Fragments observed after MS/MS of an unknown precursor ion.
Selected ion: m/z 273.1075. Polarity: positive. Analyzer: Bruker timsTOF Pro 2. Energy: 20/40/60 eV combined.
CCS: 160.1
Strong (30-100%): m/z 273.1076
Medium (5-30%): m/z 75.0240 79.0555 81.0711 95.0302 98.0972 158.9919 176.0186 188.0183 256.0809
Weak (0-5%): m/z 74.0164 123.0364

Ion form [M+H]+; neutral M computed as 273.1075 - 1.0073 = 272.1002.
formula_candidates=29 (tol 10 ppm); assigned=C12H17FN2O2S; error=+2.7 ppm; rdbe=5
Identify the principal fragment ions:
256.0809 C12H15FNO2S+, loss of ammonia (H3N)
158.9919 C6H4FO2S+, loss of C6H14N2
98.0972 C6H12N+, loss of C6H6FNO2S
95.0302 C6H4F+, loss of C6H14N2O2S
81.0711 C6H9+, loss of C6H9FN2O2S
Which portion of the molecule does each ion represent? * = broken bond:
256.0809 *CC1CCCC1NS(=O)(=O)c1ccccc1F
158.9919 *S(=O)(=O)c1ccccc1F
98.0972 *C1CCCC1CN
95.0302 *c1ccccc1F
Our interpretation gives N-[2-(aminomethyl)cyclopentyl]-2-fluorobenzene-1-sulfonamide (C12H17FN2O2S): N(C1CCCC1CN)S(=O)(=O)c1ccccc1F
